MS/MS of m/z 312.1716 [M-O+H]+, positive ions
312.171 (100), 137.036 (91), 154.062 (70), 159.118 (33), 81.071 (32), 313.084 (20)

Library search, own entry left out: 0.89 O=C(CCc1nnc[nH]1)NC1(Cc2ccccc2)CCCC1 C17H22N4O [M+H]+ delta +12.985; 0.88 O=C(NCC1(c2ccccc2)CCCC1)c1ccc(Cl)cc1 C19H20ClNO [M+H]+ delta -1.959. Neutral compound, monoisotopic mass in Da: 327.1583. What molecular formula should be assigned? C18H21N3O3. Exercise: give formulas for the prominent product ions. 154.062 C6H8N3O2+; 137.036 C6H5N2O2+; 81.071 C6H9+. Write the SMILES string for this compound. COc1ccc2c(c1)OCC(NC(=O)c1ccnn1C1CCC1)C2. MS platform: Bruker timsTOF Pro 2. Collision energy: 20 eV. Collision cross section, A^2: 174.3.
